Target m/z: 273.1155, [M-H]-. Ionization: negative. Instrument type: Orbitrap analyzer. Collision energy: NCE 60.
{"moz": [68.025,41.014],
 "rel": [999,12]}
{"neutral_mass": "274.1230", "precursor_ion": "C14H14FN4O-", "fragments": "68.025 C2H2N3-", "formula": "C14H15FN4O", "rdbe": "9", "groups": "amide, benzene ring, aryl fluoride", "smiles": "c1cc(F)c(C)cc1C(=O)NC1CC(n2cncn2)C1"}
